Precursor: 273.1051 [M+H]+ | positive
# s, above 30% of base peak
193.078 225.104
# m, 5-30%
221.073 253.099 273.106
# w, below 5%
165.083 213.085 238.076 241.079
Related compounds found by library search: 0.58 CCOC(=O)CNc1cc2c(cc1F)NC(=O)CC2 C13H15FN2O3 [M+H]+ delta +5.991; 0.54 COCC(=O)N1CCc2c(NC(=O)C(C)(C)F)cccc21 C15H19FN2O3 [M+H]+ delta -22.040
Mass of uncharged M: 272.0972
Formula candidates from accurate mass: C14H18ClFO2 (-0.4 ppm), C12H14F2N2O3 (+2.1 ppm), C11H19ClF2O3 (-4.6 ppm), C13H21O2PS (-8.0 ppm), C20H13F (-8.5 ppm); 28 CHNOPSFCl formulas within 10 ppm
What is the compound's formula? C12H14F2N2O3
Precursor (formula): C12H15F2N2O3+
Losses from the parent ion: FH (hydrogen fluoride) to 253.099; CH4O (methanol) to 241.079
Substructure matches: amide; methoxy; carbamate; benzene ring; aryl fluoride
Name: methyl N-[2-fluoro-4-(2-fluoro-2-methylpropanamido)phenyl]carbamate
Deduced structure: N(C(=O)OC)c1ccc(NC(=O)C(C)(C)F)cc1F
Instrument: Bruker timsTOF Pro 2
Which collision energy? 20 eV
Collision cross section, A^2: 161.5
